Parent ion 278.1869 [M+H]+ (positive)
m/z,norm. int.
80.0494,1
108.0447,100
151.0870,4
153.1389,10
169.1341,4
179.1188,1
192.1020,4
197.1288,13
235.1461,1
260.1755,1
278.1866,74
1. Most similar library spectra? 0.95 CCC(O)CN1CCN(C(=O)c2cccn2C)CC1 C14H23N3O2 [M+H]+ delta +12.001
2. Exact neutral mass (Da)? 277.1790
3. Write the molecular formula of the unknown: C15H23N3O2
4. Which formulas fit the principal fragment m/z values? 197.1288 C10H17N2O2+, 153.1389 C9H17N2+, 108.0447 C6H6NO+
5. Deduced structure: Cn1cccc1C(=O)N1CCN(C2CCCC2O)CC1
6. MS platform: Bruker timsTOF Pro 2
7. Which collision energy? 20 eV
8. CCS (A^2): 168.3
